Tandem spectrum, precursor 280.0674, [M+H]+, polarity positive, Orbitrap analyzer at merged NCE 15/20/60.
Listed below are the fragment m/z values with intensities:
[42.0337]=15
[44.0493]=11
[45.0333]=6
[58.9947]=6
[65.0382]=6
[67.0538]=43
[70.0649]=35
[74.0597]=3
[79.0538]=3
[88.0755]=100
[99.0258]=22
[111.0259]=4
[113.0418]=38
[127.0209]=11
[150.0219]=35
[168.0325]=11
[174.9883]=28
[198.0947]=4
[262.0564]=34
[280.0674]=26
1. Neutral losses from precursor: H2O (water) to 262.0564
2. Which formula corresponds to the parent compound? C10H17NO4S2
3. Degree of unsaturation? 3
4. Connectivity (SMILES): Cc1cc(S(=O)(=O)N(CCO)CCO)sc1C
